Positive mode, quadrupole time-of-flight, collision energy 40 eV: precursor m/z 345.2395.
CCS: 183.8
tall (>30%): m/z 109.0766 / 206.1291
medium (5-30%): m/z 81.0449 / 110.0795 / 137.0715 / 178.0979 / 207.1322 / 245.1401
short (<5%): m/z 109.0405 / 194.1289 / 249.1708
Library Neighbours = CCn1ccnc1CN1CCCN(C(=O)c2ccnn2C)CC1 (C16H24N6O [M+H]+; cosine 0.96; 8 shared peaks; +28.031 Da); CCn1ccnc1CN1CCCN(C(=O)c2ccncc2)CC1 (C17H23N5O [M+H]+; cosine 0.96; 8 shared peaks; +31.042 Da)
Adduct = [M+H]+
Candidate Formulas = C18H28N6O (-0.7 ppm), C23H30F2 (+1.9 ppm), C17H32F4O2 (-4.7 ppm); 17 CHNOPSFCl formulas within 10 ppm
Formula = C18H28N6O
Smiles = CCn1ccnc1CN1CCCN(C(=O)c2cc(C)nn2CC)CC1
